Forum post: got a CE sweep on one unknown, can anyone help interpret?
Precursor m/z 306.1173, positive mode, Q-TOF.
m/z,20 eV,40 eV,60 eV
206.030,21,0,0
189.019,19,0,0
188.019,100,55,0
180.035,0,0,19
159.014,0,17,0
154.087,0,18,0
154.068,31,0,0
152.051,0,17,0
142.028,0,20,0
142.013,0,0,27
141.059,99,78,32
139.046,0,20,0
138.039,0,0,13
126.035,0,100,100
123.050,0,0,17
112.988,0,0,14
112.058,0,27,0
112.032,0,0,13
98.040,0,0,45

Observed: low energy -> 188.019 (C7H7FNO2S+) base peak; high energy -> 126.035 (C6H5FNO+) base peak.
Q: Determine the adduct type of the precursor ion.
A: [M+H]+
Q: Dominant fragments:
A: 206.030 C7H9FNO3S+; 188.019 C7H7FNO2S+; 126.035 C6H5FNO+; 112.032 C6H5FO+; 98.040 C5H5FN+
Q: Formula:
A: C13H20FNO4S
Q: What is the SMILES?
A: O=S(=O)(CC(OC)C(C)C)Nc1ccc(F)cc1OC
